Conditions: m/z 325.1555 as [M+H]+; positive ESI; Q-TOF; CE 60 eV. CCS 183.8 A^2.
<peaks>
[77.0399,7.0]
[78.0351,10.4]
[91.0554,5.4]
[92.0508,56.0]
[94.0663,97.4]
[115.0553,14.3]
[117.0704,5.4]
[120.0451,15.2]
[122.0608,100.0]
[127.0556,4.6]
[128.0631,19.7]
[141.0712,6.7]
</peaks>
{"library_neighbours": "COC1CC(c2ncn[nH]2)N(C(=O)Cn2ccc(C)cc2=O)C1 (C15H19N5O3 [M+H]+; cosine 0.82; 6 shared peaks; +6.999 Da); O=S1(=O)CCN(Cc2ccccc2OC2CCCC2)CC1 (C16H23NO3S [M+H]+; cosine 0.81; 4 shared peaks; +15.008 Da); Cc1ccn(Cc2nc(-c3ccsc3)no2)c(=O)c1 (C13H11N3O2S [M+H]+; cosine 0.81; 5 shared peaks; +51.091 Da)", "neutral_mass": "324.1474", "formula": "C19H20N2O3", "diagnostic_ions": "91.0554 = benzyl/tropylium; 77.0399 = phenyl", "smiles": "Cc1ccc(C(=O)N2CCC(c3ccccc3C(=O)O)CC2)cn1", "name": "2-[1-(6-methylpyridine-3-carbonyl)piperidin-4-yl]benzoic acid"}
